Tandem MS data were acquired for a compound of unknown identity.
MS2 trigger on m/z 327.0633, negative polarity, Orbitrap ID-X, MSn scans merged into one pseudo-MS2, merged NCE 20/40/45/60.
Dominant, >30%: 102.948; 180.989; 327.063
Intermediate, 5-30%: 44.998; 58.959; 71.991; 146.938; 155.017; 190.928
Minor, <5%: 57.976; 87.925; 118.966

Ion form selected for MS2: [M-H]-. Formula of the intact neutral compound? C17H16N2OS2. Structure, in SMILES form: Cc1ccc(CC(=O)Nc2nc(-c3cccs3)cs2)c(C)c1.
